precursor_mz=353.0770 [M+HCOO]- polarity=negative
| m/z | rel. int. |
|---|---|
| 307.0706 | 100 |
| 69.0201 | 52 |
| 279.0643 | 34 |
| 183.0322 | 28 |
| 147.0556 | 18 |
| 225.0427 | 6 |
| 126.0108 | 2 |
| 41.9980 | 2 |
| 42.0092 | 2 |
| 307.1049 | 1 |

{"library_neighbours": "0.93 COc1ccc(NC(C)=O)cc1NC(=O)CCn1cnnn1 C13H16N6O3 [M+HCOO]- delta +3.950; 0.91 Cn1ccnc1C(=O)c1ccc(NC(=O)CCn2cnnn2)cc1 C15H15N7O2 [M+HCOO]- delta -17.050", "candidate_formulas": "C12H13ClN6O2 (-0.2 ppm), C13H16F3O3P (-0.4 ppm), C14H16ClF3O2 (-1.0 ppm), C10H17N2O7P (+4.7 ppm); 34 CHNOPSFCl formulas within 5 ppm", "formula": "C12H13ClN6O2", "precursor_ion": "C13H14ClN6O4-", "fragments": "307.0706 C12H12ClN6O2-; 225.0427 C10H10ClN2O2-; 183.0322 C8H8ClN2O-; 69.0201 CHN4-", "smiles": "CNC(=O)c1cc(NC(=O)CCn2cnnn2)ccc1Cl", "instrument": "Orbitrap ID-X", "collision_energy": "stepped or merged NCE 15/20/60"}
